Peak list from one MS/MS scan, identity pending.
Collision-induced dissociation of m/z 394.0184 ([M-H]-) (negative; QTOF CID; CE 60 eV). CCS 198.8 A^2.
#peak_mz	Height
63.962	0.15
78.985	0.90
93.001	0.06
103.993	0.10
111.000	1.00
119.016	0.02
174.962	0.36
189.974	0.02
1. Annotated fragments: 174.962 C6H4ClO2S-; 111.000 C6H4Cl-; 93.001 C2H5O2S-; 78.985 CH3O2S-; 63.962 O2S-
2. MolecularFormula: C14H18ClNO6S2
3. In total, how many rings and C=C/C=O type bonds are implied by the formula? 6
4. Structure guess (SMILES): CS(=O)(=O)CC1CCN(S(=O)(=O)c2ccc(C(=O)O)cc2Cl)CC1
